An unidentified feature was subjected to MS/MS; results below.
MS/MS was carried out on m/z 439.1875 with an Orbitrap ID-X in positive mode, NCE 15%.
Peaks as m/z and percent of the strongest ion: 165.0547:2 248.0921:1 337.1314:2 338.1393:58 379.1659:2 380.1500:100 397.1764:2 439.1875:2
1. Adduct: [M+H]+
2. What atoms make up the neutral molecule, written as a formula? C24H26N2O6
3. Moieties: amide, ketone, methoxy, benzene ring
4. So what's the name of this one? Brasiliamide A
5. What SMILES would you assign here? COc1cc(CC(=CNC(C)=O)N(CC(=O)Cc2ccccc2)C(C)=O)cc2c1OCO2
